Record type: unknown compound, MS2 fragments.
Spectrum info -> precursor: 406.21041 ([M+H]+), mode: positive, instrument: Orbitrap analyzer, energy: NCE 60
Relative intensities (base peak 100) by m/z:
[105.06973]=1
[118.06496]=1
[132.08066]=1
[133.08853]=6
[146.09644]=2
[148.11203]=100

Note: [M+H]+ assumed; M = 406.21041 - 1.0073 = 405.2031 Da.
Taking C22H26F3N3O from the 41 candidates at 5 ppm (+0.8 ppm error, RDBE 10).
Interpreting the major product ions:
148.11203 C10H14N+, loss of C12H13F3N2O
133.08853 C9H11N+, loss of C13H16F3N2O
Result: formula C22H26F3N3O, SMILES C1NCC(c2ccc(C(F)(F)F)cc2)C1C(=O)NC(C)c1ccc(N(C)C)cc1
